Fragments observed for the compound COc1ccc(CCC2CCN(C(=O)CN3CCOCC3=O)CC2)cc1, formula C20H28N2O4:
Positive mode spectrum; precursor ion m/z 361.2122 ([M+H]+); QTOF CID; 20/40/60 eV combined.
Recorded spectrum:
86.0607; 39 / 114.0555; 42 / 121.0653; 7 /
142.0504; 43 / 147.0811; 2 / 220.1704; 100 /
361.2140; 5
